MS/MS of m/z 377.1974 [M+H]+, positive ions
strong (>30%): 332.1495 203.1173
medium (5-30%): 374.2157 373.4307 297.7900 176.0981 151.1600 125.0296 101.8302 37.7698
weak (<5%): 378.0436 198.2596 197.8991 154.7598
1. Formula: C22H24N4O2
2. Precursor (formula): C22H25N4O2+
3. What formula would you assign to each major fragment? 203.1173 C12H15N2O+
4. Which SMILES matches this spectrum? CC(=O)N1CCc2cc(NC(C)c3nnc(-c4ccc(C)c(C)c4)o3)ccc21
5. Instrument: Bruker timsTOF Pro 2
6. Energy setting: 20 eV
7. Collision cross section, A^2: 270.6
